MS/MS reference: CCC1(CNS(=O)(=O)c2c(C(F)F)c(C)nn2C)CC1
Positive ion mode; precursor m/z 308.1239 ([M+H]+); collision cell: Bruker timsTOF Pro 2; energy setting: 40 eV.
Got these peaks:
- 226.0464/100%
- 147.0736/76%
- 127.0672/58%
- 146.0653/13%
- 97.0763/8%
- 145.0583/7%
- 143.0623/6%
- 131.0424/6%
- 186.0337/5%
- 79.9806/4%
- 126.0597/4%
- 105.0388/4%
